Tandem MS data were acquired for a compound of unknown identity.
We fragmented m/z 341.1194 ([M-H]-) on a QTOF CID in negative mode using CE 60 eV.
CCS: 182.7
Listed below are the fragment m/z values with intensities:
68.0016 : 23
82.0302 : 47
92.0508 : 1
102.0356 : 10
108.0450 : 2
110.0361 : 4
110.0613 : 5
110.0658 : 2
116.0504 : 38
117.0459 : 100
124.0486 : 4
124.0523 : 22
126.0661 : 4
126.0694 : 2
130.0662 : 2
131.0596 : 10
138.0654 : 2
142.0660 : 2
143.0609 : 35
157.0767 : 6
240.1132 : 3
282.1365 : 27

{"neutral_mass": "342.1263", "precursor_ion": "C16H17N6OS-", "formula": "C16H18N6OS", "groups": "amide; tertiary amine; aniline nitrogen; nitrile; benzene ring", "smiles": "N#Cc1ccc(N2CCCN(CC(=O)Nc3nncs3)CC2)cc1", "name": "2-[4-(4-cyanophenyl)-1,4-diazepan-1-yl]-N-(1,3,4-thiadiazol-2-yl)acetamide"}
